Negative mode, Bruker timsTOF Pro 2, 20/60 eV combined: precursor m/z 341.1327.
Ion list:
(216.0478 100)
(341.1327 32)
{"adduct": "[M-H]-", "neutral_mass": "342.1391", "candidate_formulas": "C17H16F2N6 (-1.4 ppm), C16H20F2N2O4 (+2.5 ppm), C13H24F2N2O4S (-7.3 ppm), C15H28ClFO3S (-9.3 ppm); 65 CHNOPSFCl formulas within 10 ppm", "formula": "C16H20F2N2O4", "fragments": "216.0478 C9H8F2NO3-", "smiles": "N(CCC(=O)N1CCCC1)C(=O)c1ccc(OC(F)F)c(OC)c1"}
